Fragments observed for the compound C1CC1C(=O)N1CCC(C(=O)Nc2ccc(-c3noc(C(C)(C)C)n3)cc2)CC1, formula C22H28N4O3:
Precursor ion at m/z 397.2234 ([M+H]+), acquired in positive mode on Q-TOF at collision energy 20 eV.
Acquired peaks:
m/z | 112.0765 | 152.1079 | 180.1029 | 218.1298 | 313.1674 | 329.1987 | 397.2242
Relative intensity | 28 | 13 | 65 | 4 | 18 | 12 | 100
assignment | C6H10NO+ | C9H14NO+ | C10H14NO2+ | C12H16N3O+ | C17H21N4O2+ | C18H25N4O2+ | C22H29N4O3+
